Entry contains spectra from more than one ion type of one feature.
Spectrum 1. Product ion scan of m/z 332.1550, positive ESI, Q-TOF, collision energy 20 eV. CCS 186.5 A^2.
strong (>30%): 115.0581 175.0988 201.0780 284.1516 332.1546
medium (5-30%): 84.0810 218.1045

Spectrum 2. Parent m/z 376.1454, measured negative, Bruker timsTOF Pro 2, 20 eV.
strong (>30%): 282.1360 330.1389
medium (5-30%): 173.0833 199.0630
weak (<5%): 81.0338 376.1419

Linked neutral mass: 331.1477 from 332.1550 as [M+H]+; 331.1472 from 376.1454 as [M+HCOO]-
Question: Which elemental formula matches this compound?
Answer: C16H21N5OS
Question: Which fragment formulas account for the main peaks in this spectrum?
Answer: from the [M+H]+ precursor, 284.1516 C15H18N5O+, 218.1045 C10H12N5O+, 201.0780 C10H9N4O+, 175.0988 C9H11N4+, 115.0581 C6H11S+
Question: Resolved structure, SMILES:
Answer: CSC1(CNC(=O)Nc2cnn(Cc3ccccn3)c2)CCC1
